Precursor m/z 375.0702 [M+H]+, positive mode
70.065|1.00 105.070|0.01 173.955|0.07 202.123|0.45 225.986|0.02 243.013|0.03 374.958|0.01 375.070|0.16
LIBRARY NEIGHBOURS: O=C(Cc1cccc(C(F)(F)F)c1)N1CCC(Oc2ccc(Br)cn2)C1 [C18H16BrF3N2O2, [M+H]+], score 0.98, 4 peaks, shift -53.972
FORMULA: C18H19BrN2O2
FRAGMENTS: 202.123 C13H16NO+; 173.955 C5H5BrNO+; 70.065 C4H8N+
DIAGNOSTIC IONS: 70.065 = pyrrolinium (proline/pyrrolidine immonium)
SMILES: Cc1cccc(CC(=O)N2CCC(Oc3ncccc3Br)C2)c1
INSTRUMENT: Orbitrap ID-X
COLLISION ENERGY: NCE 20
